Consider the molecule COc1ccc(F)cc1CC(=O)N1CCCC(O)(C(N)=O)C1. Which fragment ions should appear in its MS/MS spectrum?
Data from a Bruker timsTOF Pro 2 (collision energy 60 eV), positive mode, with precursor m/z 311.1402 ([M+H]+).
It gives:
mz = 71.050, 82.066, 83.029, 84.081, 89.039, 98.061, 100.076, 109.045, 110.061, 111.061, 116.071, 139.055
intensity = 2, 4, 22, 3, 3, 2, 24, 100, 3, 4, 2, 7
